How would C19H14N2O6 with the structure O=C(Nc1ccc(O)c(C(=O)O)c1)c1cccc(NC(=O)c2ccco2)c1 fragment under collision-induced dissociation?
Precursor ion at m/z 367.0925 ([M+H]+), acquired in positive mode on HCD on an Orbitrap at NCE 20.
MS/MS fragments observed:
# 质荷比,相对强度
367.0922,90.3
349.0817,100.0
255.0765,18.0
214.0499,73.3
95.0127,6.7
